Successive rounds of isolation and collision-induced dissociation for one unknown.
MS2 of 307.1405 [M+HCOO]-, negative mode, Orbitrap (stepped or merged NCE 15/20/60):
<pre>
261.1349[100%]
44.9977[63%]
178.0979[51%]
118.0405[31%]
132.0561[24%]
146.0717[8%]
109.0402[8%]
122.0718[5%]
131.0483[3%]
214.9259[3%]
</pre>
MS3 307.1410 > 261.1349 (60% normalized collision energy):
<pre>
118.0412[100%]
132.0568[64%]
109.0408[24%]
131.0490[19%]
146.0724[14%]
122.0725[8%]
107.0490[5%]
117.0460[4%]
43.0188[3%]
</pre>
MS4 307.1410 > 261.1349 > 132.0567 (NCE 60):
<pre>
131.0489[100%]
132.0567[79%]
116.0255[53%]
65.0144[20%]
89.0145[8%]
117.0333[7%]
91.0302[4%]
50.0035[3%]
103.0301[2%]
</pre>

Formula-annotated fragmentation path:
C14H19N4O4- -(CH2O2)-> C13H17N4O2- -(C6H11NO2)-> C7H6N3-
Suggest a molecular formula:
C13H18N4O2
Annotation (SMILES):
O=C(Nc1cccnc1N1CCOCC1)NC1CC1
